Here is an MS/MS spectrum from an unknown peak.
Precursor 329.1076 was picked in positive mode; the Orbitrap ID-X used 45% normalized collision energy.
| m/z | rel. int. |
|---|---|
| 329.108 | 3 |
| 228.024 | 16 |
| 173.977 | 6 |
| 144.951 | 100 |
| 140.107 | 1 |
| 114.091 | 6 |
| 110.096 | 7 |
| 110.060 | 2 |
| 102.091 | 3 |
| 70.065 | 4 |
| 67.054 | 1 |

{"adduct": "[M+H]+", "formula": "C15H21ClN2O2S", "smiles": "COC1CCN(C2CCN(C(=O)c3ccc(Cl)s3)CC2)C1"}
